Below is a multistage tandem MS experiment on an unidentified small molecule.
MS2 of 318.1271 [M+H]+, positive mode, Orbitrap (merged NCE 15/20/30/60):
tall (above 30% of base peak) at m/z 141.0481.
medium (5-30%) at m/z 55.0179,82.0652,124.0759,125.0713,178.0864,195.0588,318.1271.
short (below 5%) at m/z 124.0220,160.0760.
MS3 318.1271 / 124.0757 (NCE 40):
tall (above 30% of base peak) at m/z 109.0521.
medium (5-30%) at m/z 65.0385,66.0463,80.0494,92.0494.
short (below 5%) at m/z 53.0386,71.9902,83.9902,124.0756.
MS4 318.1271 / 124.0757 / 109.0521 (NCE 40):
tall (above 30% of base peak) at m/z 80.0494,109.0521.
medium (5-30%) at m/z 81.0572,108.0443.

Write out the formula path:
C16H20N3O2S+, minus C9H10N2OS gives C7H10NO+, minus CH3 gives C6H7NO+
{"formula": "C16H19N3O2S", "smiles": "COc1ccccc1NC(=O)CCSc1nc(C)cc(C)n1"}
